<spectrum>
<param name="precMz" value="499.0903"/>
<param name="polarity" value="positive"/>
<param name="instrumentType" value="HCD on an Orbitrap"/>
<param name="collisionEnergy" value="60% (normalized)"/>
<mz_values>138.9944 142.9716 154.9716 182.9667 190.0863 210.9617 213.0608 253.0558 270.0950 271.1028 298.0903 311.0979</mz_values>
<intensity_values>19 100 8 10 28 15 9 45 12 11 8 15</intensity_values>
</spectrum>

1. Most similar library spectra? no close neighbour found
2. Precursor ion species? [M+H]+
3. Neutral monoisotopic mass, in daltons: 498.0839
4. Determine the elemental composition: C25H23ClN2O3S2
5. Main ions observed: 270.0950 C16H16NOS+; 210.9617 C9H4ClO2S+; 182.9667 C8H4ClOS+; 154.9716 C7H4ClS+; 142.9716 C6H4ClS+
6. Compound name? GNE-140
7. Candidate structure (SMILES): O=C1NC(c2ccc(N3CCOCC3)cc2)(c2ccsc2)CC(O)=C1Sc1ccccc1Cl
